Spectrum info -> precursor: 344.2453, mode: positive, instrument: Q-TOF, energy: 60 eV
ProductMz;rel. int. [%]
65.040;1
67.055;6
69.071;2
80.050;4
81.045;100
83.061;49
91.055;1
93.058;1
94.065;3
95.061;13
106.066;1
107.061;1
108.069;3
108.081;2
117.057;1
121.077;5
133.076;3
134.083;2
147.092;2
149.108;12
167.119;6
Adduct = [M+H]+
Formula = C19H29N5O
Smiles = Cn1nccc1C1OCCCC1CNCc1ccnn1C1CCCC1
